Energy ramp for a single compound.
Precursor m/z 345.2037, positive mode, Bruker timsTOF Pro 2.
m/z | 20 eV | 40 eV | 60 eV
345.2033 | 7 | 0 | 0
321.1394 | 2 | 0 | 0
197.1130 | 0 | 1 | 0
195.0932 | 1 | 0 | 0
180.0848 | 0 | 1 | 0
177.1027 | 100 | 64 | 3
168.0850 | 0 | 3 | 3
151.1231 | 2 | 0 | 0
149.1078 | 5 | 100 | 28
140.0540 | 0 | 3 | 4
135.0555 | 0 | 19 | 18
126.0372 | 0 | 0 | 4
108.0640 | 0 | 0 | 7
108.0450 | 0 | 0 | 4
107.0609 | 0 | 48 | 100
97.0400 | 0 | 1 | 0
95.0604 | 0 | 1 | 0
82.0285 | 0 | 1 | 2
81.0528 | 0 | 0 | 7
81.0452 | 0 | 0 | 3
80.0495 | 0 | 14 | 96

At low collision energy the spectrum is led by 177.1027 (C10H13N2O+); at high energy, 107.0609 (C6H7N2+) takes over.
How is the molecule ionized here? [M+H]+
Can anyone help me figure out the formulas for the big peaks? 177.1027 C10H13N2O+, 149.1078 C9H13N2+, 135.0555 C7H7N2O+, 107.0609 C6H7N2+, 80.0495 C5H6N+
Which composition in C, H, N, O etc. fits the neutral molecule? C17H24N6O2
In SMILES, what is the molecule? CCCn1ncc(C(=O)N2CCCC(c3nc(=O)[nH][nH]3)C2)c1C1CC1
